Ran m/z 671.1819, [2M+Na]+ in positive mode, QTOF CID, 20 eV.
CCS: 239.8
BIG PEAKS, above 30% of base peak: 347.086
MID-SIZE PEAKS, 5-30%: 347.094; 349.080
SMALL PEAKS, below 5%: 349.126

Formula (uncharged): C15H20N2O2S2
